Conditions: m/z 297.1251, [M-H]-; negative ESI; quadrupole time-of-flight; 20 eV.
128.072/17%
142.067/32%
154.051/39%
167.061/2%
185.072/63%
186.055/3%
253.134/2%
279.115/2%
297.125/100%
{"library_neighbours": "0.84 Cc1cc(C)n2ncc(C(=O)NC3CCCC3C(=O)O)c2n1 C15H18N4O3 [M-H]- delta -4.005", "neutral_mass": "298.1317", "candidate_formulas": "C17H18N2O3 (+2.1 ppm), C12H27ClN2S2 (+6.6 ppm), C13H24ClFO4 (-7.8 ppm); 32 CHNOPSFCl formulas within 10 ppm", "formula": "C17H18N2O3", "fragments": "185.072 C11H9N2O-, 154.051 C7H8NO3-, 142.067 C10H8N-, 128.072 C6H10NO2-", "smiles": "OC(=O)C1CCCC1NC(=O)c1ccc(-c2ccccc2)[nH]1"}
